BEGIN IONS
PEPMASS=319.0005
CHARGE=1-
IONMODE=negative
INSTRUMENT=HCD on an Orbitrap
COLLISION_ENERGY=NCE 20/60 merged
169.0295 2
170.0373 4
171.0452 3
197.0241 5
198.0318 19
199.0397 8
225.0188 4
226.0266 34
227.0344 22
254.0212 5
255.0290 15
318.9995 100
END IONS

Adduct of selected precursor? [M-H]-. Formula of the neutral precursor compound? C15H9ClO6. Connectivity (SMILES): O=C1c2cc(CO)cc(O)c2C(=O)c2c1cc(O)c(Cl)c2O. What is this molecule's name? 2-Chloro-1,3,8-trihydroxy-6-(hydroxymethyl)anthraquinone.
